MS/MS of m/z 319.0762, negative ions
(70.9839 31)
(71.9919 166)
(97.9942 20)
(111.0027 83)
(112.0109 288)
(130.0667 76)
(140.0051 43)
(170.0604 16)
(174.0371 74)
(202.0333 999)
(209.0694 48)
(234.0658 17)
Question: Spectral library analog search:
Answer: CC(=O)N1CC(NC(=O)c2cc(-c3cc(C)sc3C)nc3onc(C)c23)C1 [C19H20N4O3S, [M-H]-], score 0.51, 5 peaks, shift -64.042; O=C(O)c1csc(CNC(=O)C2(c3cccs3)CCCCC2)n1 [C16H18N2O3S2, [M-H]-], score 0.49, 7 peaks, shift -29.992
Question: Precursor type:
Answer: [M-H]-
Question: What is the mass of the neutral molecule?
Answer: 320.0831
Question: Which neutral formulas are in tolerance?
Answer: C15H22ClFS2 (-0.2 ppm), C15H16N2O4S (+1.2 ppm), C15H14ClFN4O (-1.7 ppm), C12H20ClF3O2S (+3.2 ppm); 77 CHNOPSFCl formulas within 10 ppm
Question: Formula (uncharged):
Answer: C15H16N2O4S
Question: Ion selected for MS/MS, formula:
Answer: C15H15N2O4S-
Question: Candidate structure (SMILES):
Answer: COC(C)(C(=O)NCc1nc(C(=O)O)cs1)c1ccccc1
Question: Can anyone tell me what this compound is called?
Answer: 2-[(2-methoxy-2-phenylpropanamido)methyl]-1,3-thiazole-4-carboxylic acid
Question: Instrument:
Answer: Bruker timsTOF Pro 2
Question: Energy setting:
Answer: 40 eV
Question: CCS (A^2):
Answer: 179.8
